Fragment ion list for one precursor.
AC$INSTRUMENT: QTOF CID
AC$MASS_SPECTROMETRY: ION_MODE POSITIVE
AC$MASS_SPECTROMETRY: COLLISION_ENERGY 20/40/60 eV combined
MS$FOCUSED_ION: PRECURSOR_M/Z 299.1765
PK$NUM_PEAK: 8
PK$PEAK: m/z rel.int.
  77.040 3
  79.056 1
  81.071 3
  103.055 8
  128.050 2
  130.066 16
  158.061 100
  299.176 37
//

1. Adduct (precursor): [M+H]+
2. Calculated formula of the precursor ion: C18H23N2O2+
3. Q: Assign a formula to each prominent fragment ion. 158.061 C10H8NO+; 130.066 C9H8N+; 77.040 C6H5+
4. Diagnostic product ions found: 130.066 = indolylmethyl (quinolinium), 77.040 = phenyl
5. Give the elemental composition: C18H22N2O2
6. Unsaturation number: 9
7. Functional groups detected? amide; benzene ring; indole; morpholine
8. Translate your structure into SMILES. Cn1cc(C(=O)N2CCOCC2C2CCC2)c2ccccc21
